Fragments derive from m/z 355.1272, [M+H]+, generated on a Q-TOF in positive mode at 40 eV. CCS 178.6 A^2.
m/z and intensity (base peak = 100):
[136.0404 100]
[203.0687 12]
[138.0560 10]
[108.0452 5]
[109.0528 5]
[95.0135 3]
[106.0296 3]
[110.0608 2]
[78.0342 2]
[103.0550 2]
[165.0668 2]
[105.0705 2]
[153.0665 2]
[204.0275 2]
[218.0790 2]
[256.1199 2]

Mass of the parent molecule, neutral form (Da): 354.1191
Ion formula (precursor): C17H18F3N2O3+
m/z 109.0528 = C6H7NO+
Elemental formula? C17H17F3N2O3
Enter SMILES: COc1ccc(C(=O)NCc2ccc(COCC(F)(F)F)cc2)cn1
